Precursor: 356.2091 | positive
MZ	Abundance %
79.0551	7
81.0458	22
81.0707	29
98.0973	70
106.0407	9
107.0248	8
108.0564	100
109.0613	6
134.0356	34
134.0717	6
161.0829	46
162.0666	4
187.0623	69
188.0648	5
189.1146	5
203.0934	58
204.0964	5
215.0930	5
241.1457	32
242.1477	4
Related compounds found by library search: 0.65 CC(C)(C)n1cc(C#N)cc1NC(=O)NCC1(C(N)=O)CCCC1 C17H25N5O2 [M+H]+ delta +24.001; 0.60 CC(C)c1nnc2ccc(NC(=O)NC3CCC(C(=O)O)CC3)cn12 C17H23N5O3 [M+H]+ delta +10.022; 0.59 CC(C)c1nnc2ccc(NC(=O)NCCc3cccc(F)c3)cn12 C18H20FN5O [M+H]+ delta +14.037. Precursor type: [M+H]+. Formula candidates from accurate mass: C19H25N5O2 (+2.8 ppm), C14H31FN3O4P (-5.1 ppm), C15H31ClFN3O3 (-5.6 ppm), C16H29N5O2S (-6.7 ppm), C14H23F2N9 (-7.4 ppm); 33 CHNOPSFCl formulas within 10 ppm. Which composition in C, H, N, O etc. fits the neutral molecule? C19H25N5O2. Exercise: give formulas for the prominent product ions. 203.0934 C10H11N4O+, 187.0623 C9H7N4O+, 98.0973 C6H12N+. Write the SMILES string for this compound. CC(=O)NC(C(=O)Nc1ccc2nnc(C3CCC3)n2c1)C1CCCC1. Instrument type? Bruker timsTOF Pro 2. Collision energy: 60 eV. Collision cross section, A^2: 194.2.
